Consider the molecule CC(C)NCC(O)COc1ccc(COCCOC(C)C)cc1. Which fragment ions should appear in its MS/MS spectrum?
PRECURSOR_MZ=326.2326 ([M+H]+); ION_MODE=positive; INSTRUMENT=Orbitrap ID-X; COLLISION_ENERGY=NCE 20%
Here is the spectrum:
       peak_mz    Abundance %            ion
       72.0804              4        C4H10N+
       74.0597              8        C3H8NO+
       98.0961              3        C6H12N+
      116.1066            100       C6H14NO+
      222.1489              3     C13H20NO2+
      326.2329             51     C18H32NO4+
